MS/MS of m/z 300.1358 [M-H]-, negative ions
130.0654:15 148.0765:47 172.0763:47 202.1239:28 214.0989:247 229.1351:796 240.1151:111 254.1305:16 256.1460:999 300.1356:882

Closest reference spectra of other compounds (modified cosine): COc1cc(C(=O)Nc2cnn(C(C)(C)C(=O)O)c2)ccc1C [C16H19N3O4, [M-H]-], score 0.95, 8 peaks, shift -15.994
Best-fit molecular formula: C16H19N3O3
Deduce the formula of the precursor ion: C16H18N3O3-
Identify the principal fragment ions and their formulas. 256.1460 C15H18N3O-, 240.1151 C14H14N3O-, 214.0989 C12H12N3O-, 148.0765 C9H10NO-
rdbe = 9
Write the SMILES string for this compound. Cc1cc(C)cc(C(=O)Nc2cnn(C(C)(C)C(=O)O)c2)c1
Which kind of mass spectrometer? Bruker timsTOF Pro 2
Energy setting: 20 eV
Collision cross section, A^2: 175.3
